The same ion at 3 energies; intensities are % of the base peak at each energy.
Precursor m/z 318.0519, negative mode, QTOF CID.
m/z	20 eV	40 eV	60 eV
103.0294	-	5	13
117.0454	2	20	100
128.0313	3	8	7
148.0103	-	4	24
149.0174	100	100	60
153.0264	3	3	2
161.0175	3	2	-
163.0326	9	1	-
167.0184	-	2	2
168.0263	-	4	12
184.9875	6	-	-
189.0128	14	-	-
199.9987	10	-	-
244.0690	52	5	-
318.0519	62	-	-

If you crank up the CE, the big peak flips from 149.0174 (C7H5N2S-) to 117.0454 (C7H5N2-).
{"adduct": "[M-H]-", "fragments": "189.0128 C9H5N2OS-, 168.0263 C8H4F2NO-, 149.0174 C7H5N2S-, 148.0103 C7H4N2S-, 117.0454 C7H5N2-", "formula": "C15H11F2N3OS", "smiles": "c1(SCC(=O)Nc2ccc(F)c(F)c2)ncc2ccccn12"}
